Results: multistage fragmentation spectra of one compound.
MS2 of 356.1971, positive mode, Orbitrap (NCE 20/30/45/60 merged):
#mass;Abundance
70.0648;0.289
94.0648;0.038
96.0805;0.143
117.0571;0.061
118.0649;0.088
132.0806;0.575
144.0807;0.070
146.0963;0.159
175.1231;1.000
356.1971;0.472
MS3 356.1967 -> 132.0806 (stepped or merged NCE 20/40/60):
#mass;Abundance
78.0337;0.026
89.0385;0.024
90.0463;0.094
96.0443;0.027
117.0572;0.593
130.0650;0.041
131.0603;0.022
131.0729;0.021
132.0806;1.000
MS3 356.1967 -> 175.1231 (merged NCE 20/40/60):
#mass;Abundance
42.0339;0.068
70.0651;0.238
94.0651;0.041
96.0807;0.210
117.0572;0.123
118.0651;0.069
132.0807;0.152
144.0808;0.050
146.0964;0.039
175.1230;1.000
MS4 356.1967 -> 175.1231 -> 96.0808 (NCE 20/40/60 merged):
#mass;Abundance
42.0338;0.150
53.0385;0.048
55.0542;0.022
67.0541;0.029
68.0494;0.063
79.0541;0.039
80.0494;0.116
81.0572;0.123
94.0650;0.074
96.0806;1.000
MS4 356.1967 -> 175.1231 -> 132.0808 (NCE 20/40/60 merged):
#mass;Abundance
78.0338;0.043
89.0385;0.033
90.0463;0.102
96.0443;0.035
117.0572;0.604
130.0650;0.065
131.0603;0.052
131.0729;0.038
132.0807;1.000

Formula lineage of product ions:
C20H26N3O3+ -(C11H16N2O3)-> C9H10N+
C20H26N3O3+ -(C9H11NO3)-> C11H15N2+ -(C5H5N)-> C6H10N+
C20H26N3O3+ -(C9H11NO3)-> C11H15N2+ -(C2H5N)-> C9H10N+
ADDUCT	[M+H]+
FORMULA	C20H25N3O3
SMILES	COc1ccc(NC(=O)CN2CCC(c3ccccn3)CC2)cc1OC
